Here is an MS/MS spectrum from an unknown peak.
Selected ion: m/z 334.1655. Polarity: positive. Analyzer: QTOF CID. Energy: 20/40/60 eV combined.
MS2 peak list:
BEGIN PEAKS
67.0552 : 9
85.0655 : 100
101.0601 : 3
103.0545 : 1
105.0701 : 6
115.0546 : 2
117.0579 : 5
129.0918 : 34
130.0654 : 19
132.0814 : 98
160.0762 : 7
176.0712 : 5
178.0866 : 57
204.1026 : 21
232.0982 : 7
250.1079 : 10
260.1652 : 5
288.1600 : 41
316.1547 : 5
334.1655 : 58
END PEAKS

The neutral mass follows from [M+H]+ as 334.1655 - 1.0073 = 333.1582 Da.
Elemental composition C18H23NO5 (+1.8 ppm, RDBE 8), picked from 37 formulas within 10 ppm.
Explained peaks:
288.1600 C17H22NO3+, loss of formic acid (or H2O + CO) (CH2O2)
250.1079 C13H16NO4+, loss of C5H8O
204.1026 C12H14NO2+, loss of C6H10O3
178.0866 C10H12NO2+, loss of C8H12O3
132.0814 C9H10N+, loss of C9H14O5
130.0654 C9H8N+, loss of C9H16O5
129.0918 C7H13O2+, loss of C11H11NO3
85.0655 C5H9O+, loss of C13H15NO4
67.0552 C5H7+, loss of C13H17NO5
ID: CC(OCC1CCCO1)C(=O)N1CCc2ccccc2C1C(=O)O  FORMULA: C18H23NO5
